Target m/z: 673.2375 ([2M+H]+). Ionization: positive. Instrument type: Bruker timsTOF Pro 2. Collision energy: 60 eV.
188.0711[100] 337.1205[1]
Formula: C16H20N2O4S
Groups: amide, lactam, sulfone, benzene ring, pyrrolidine
Smiles: O=C1Nc2ccc(C(=O)N3CCC(S(C)(=O)=O)C3)cc2C1(C)C
Name: 5-(3-methanesulfonylpyrrolidine-1-carbonyl)-3,3-dimethyl-2,3-dihydro-1H-indol-2-one
